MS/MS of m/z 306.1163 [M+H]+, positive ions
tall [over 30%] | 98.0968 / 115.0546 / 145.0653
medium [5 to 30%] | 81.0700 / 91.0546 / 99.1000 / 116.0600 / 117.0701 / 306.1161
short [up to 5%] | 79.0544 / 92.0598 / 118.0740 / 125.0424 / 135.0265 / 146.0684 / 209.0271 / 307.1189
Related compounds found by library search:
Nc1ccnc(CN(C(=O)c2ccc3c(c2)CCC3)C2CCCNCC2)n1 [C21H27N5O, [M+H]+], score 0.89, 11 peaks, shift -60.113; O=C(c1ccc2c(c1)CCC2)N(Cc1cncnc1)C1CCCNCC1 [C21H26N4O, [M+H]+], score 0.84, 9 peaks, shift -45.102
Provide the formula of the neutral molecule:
C16H19NO3S
Assign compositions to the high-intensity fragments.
209.0271 C10H9O3S+; 145.0653 C10H9O+; 117.0701 C9H9+; 115.0546 C9H7+; 98.0968 C6H12N+; 91.0546 C7H7+; 81.0700 C6H9+; 79.0544 C6H7+
Identify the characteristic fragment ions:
91.0546 = benzyl/tropylium
Proposed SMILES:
c1(C)ccc2c(c1)CC(C(=O)N(CC=C)C1CC1)S2(=O)=O
Identify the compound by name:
N-cyclopropyl-5-methyl-1,1-dioxo-N-(prop-2-en-1-yl)-2,3-dihydro-1lambda6-benzothiophene-2-carboxamide
Instrument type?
Bruker timsTOF Pro 2
Which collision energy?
stepped 20/40/60 eV
Collision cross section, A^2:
167.4
